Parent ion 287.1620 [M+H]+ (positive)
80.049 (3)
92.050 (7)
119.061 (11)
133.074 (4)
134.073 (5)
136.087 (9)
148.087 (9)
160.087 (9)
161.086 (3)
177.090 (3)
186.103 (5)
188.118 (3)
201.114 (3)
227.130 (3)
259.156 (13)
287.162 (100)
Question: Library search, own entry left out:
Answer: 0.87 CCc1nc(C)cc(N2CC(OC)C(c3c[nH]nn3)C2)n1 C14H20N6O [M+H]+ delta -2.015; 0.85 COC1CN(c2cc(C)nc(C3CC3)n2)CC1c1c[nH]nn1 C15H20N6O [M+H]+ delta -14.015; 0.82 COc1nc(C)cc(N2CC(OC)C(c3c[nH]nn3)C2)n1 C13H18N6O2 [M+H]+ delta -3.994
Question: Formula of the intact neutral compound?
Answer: C14H18N6O
Question: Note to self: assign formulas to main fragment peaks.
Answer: 186.103 C11H12N3+, 160.087 C9H10N3+, 148.087 C8H10N3+, 136.087 C7H10N3+, 119.061 C7H7N2+
Question: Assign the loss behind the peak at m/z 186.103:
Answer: C3H7N3O
Question: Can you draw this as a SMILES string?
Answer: COC1CN(c2ccnc(C3CC3)n2)CC1c1c[nH]nn1
Question: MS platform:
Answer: Bruker timsTOF Pro 2
Question: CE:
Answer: stepped 20/40/60 eV
Question: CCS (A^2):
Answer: 169.2
